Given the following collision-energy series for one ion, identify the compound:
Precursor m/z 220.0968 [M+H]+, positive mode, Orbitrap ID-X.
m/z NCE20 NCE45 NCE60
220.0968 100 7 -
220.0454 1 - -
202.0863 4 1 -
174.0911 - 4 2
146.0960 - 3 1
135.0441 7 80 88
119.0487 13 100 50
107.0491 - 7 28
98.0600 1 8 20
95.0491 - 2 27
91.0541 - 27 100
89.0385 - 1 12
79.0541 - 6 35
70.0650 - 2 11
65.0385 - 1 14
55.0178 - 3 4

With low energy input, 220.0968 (C12H14NO3+) is the prominent product ion; with high energy input, 91.0541 (C7H7+) is.
Q: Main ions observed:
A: 135.0441 C8H7O2+, 119.0487 C8H7O+, 107.0491 C7H7O+, 98.0600 C5H8NO+, 95.0491 C6H7O+, 91.0541 C7H7+, 89.0385 C7H5+, 79.0541 C6H7+
Q: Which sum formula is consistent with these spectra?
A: C12H13NO3
Q: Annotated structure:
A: O=C(O)c1cccc(CN2CCCC2=O)c1
